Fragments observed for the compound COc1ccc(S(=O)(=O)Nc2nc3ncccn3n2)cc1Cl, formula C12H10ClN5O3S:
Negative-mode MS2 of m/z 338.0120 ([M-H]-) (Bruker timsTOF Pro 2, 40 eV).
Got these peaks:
119.0369 100 C5H3N4-
204.9739 8 C7H6ClO3S-
259.0269 8
111.0014 4 C6H4Cl-
165.9939 3
322.9924 2
141.9829 2
125.9873 2
